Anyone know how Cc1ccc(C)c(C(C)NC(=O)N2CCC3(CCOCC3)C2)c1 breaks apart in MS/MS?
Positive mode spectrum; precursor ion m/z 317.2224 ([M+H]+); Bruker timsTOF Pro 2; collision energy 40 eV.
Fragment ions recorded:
data <- data.frame(MZ = c(133.1017, 185.1292, 105.0703, 131.0860, 138.0920, 168.1026, 142.1232, 91.0546, 117.0706, 107.0858, 79.0545, 118.0775, 115.0546, 150.0919, 95.0860, 93.0706),
  intensity = c(100, 21, 15, 10, 9, 8, 8, 5, 3, 3, 3, 3, 3, 3, 2, 2),
  annotation = c("C10H13+", "C9H17N2O2+", "C8H9+", "C10H11+", "C8H12NO+", "C9H14NO2+", "C8H16NO+", "C7H7+", "C9H9+", "C8H11+", "C6H7+", "C9H10+", "C9H7+", "C9H12NO+", "C7H11+", "C7H9+"))
